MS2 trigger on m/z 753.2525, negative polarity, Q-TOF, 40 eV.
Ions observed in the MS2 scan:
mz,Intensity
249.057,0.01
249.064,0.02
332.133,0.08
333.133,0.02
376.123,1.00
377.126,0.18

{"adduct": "[2M-H]-", "formula": "C19H23NO5S", "fragments": "376.123 C19H22NO5S-, 332.133 C18H22NO3S-", "smiles": "CCCOc1ccc(S(=O)(=O)N2CCC(C(=O)O)CC2)c2ccccc12"}
